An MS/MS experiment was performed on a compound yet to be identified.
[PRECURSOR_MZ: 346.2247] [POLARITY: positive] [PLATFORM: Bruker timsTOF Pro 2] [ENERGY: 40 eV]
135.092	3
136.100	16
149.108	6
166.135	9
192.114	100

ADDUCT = [M+H]+
FORMULA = C18H27N5O2
SMILES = C1CCC(CNC(=O)NC2CCN(C3CCC3)C2=O)c2nc(C)cn21
